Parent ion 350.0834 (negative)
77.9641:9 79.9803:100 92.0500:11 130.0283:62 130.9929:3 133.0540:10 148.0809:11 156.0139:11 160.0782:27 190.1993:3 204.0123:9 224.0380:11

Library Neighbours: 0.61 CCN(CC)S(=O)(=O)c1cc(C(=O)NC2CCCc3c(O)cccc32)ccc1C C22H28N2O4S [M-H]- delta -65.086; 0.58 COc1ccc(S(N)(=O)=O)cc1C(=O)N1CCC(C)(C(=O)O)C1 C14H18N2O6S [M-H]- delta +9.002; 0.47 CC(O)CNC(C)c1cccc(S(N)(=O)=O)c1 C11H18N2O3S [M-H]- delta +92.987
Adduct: [M-H]-
Formula: C15H17N3O5S
Groups: amide, imide, sulfonamide, benzene ring
Name: N-cyclopropyl-3-[(1-methyl-2,5-dioxopyrrolidin-3-yl)sulfamoyl]benzamide
Smiles: N1(C)C(=O)CC(NS(=O)(=O)c2cccc(C(=O)NC3CC3)c2)C1=O
Instrument: Bruker timsTOF Pro 2
Collision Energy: 60 eV
Ccs: 196.0
